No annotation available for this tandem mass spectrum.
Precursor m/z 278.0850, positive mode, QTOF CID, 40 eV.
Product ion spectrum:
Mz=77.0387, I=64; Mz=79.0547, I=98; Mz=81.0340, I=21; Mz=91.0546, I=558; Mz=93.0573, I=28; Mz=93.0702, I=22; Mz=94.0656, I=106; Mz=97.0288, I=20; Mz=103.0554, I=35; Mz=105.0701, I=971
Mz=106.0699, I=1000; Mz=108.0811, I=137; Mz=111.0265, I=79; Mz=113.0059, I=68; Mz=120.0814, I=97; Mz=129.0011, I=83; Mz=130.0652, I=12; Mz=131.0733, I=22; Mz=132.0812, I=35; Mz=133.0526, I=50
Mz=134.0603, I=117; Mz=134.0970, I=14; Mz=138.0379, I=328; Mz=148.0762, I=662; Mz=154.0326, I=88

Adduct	[M+H]+
Formula	C14H15NO3S
Smiles	Cc1ccc(NC(=O)CS(=O)c2ccoc2C)cc1
